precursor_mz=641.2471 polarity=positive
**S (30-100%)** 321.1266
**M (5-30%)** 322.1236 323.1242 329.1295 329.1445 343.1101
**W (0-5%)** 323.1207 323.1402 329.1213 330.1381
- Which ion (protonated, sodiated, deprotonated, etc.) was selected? [2M+H]+
- Neutral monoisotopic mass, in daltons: 320.1195
- Composition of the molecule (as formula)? C16H20N2O3S
- Fragment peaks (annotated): 321.1266 C16H21N2O3S+
- MS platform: Bruker timsTOF Pro 2
- CE: 20 eV
- CCS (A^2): 250.9
